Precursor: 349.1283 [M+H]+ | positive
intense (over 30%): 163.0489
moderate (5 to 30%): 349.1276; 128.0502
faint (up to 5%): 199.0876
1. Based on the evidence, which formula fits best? C17H15F3N4O
2. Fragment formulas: 163.0489 C6H6F3N2+
3. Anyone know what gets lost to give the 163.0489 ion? C11H10N2O
4. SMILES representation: CN(Cc1nccn1CC(F)(F)F)C(=O)c1ccc2ccccc2n1
5. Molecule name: N-methyl-N-{[1-(2,2,2-trifluoroethyl)-1H-imidazol-2-yl]methyl}quinoline-2-carboxamide
6. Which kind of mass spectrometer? Bruker timsTOF Pro 2
7. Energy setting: 20/40/60 eV combined
8. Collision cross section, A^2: 173.1
